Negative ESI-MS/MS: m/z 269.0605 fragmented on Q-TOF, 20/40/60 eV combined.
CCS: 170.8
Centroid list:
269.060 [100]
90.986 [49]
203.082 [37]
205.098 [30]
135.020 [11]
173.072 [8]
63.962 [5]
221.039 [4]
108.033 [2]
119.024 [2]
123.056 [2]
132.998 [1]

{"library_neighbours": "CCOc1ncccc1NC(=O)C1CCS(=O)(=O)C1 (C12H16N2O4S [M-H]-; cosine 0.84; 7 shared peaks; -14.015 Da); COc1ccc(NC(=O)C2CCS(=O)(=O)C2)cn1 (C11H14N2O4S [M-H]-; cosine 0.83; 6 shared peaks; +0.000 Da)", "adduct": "[M-H]-", "neutral_mass": "270.0674", "candidate_formulas": "C11H14N2O4S (+1.3 ppm), C9H16FO6P (+3.4 ppm), C7H13F2N4O3P (-5.8 ppm), C8H13ClF2N4O2 (-6.4 ppm), C11H14F4OS (-8.8 ppm); 39 CHNOPSFCl formulas within 10 ppm", "formula": "C11H14N2O4S", "precursor_ion": "C11H13N2O4S-", "fragments": "221.039 C10H9N2O2S-; 205.098 C11H13N2O2-; 203.082 C11H11N2O2-; 173.072 C10H9N2O-; 135.020 C6H3N2O2-; 90.986 C2H3O2S-; 63.962 O2S-", "neutral_losses": "O2S (sulfur dioxide) to 205.098", "smiles": "COc1ncccc1NC(=O)C1CCS(=O)(=O)C1"}
